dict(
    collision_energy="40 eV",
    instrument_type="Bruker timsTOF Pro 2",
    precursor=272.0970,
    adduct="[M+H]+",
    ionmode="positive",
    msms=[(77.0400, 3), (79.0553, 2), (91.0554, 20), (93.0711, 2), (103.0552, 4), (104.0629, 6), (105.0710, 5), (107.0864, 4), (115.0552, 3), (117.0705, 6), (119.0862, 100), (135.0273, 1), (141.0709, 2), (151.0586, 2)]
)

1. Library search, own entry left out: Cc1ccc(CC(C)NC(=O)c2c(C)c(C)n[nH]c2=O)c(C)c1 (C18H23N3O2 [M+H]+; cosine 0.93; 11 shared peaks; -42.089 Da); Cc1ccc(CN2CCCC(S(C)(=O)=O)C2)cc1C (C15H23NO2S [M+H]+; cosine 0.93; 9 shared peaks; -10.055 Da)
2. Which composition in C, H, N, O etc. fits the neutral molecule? C13H13N5S
3. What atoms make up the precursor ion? C13H14N5S+
4. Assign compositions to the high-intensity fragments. 119.0862 C9H11+; 117.0705 C9H9+; 107.0864 C8H11+; 105.0710 C8H9+; 104.0629 C8H8+; 103.0552 C8H7+; 91.0554 C7H7+
5. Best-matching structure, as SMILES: Cc1ccc(C)c(CSc2ccc3nnnn3n2)c1
6. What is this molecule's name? 6-{[(2,5-dimethylphenyl)methyl]sulfanyl}-[1,2,3,4]tetrazolo[1,5-b]pyridazine
